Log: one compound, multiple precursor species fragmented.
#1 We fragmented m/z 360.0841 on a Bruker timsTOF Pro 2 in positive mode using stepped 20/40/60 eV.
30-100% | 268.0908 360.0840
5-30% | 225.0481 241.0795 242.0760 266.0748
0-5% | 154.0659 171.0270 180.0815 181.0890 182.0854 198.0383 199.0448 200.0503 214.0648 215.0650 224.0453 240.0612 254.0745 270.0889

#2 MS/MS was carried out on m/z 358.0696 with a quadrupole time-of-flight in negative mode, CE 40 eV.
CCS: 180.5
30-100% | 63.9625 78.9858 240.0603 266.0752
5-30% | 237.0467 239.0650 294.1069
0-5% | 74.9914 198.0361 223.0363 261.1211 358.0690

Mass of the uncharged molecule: 359.0768 from 360.0841 as [M+H]+; 359.0769 from 358.0696 as [M-H]-.
formula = C17H17N3O2S2
fragments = from the [M+H]+ precursor, 268.0908 C15H14N3S+; 266.0748 C15H12N3S+; 242.0760 C13H12N3S+; 225.0481 C13H9N2S+
smiles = s1cc(-c2ccc(C)cc2)c2c(NC3CCS(=O)(=O)C3)ncnc12
